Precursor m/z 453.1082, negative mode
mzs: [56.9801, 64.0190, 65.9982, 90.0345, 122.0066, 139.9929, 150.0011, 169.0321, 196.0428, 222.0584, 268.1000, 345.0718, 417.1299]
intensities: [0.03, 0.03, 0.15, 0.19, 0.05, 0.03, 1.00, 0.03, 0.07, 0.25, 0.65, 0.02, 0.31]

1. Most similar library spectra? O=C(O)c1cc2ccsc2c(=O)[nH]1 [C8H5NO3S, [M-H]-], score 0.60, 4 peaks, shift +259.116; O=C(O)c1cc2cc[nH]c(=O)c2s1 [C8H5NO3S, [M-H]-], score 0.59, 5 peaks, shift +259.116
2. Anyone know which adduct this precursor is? [M+Cl]-
3. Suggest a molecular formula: C21H26N2O3S2
4. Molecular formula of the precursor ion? C21H26ClN2O3S2-
5. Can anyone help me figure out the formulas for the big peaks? 417.1299 C21H25N2O3S2-, 268.1000 C13H18NO3S-, 222.0584 C11H12NO2S-, 196.0428 C9H10NO2S-, 122.0066 C6H4NS-
6. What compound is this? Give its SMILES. CCOC(=O)c1c(NC(=S)NCc2ccccc2)sc2c1CC(C)(CC)OC2
7. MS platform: Orbitrap ID-X, MSn scans merged into one pseudo-MS2
8. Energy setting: merged NCE 15/20/40/60
